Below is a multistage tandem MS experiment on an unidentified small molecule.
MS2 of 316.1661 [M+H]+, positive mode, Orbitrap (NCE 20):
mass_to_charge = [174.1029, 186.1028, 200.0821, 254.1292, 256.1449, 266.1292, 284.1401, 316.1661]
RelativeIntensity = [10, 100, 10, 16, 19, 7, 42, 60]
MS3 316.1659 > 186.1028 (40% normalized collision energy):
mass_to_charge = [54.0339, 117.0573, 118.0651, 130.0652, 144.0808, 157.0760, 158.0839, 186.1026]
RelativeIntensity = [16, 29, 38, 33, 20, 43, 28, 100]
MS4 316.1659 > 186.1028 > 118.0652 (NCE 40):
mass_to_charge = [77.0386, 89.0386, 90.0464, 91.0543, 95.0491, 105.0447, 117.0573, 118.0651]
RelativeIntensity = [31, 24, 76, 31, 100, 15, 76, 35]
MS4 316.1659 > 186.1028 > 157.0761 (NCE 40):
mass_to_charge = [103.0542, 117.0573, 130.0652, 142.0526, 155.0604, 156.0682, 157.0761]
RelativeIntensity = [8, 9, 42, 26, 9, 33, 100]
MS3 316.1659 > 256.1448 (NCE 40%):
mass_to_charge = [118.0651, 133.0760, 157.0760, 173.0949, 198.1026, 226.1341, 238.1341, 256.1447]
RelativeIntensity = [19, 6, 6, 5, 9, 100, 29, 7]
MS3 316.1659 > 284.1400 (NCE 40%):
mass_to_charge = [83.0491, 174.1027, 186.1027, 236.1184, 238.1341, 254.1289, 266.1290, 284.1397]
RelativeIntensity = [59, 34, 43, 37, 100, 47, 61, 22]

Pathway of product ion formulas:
C17H22N3O3+ -(C6H10O3)-> C11H12N3+ -(CH3N)-> C10H9N2+
C17H22N3O3+ -(C2H4O2)-> C15H18N3O+
C17H22N3O3+ -(CH4O)-> C16H18N3O2+
formula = C17H21N3O3
smiles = COC1(C(=O)Nc2cc(C)n(-c3ccccc3)n2)CCOCC1
